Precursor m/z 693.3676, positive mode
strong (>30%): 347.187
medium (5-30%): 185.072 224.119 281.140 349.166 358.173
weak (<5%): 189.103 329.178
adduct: [2M+H]+
formula: C21H22N4O
fragments: 347.187 C21H23N4O+, 224.119 C14H14N3+, 189.103 C11H13N2O+, 185.072 C11H9N2O+
smiles: Cc1ccncc1C1CCN(C(=O)c2ccc(-n3cccn3)c(C)c2)C1
instrument: Bruker timsTOF Pro 2
collision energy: 60 eV
ccs: 257.2
